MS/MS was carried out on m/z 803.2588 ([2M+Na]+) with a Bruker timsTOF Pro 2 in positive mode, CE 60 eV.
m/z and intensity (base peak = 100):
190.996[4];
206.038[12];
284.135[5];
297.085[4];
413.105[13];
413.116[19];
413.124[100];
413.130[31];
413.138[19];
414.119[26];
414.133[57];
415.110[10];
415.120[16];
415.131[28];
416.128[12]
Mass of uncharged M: 390.1346. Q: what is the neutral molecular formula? C20H23ClN2O4. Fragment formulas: 413.124 C20H23ClN2NaO4+.
